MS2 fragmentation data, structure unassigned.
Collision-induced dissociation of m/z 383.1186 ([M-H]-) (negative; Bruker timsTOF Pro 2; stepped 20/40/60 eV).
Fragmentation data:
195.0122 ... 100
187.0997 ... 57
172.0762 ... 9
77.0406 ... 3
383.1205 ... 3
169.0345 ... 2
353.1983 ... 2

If [M-H]- is correct, the neutral compound is 383.1186 + 1.0073 = 384.1259 Da.
The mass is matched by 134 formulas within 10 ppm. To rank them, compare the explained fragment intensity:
C17H14F2N8O 0.0 ppm, 99%
C19H17F5N2O -0.6 ppm, 99%
C19H20N4O3S +0.7 ppm, 99%
C12H20N10OS2 -1.1 ppm, 99%
Fragments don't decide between C19H20N4O3S and C17H14F2N8O here. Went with C19H20N4O3S (+0.7 ppm, RDBE 12).
Annotated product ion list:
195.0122 C9H7O3S-, loss of C10H12N4
187.0997 C10H11N4-, loss of C9H8O3S
So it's CCS(=O)(=O)c1ccccc1C(=O)Nc1cccc(-c2nnc(C)n2C)c1, which fits C19H20N4O3S.
